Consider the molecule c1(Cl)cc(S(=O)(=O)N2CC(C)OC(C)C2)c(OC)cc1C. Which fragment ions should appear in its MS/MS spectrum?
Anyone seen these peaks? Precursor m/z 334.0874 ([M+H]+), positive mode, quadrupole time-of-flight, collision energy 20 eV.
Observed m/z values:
high [> 30 %]: 98.097 115.100 202.993 218.988 334.087 | mid [5–30 %]: 114.092 127.031 130.087 155.026 171.021 276.046 316.076 | low [≤ 5 %]: 70.065
CCS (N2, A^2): 171.1
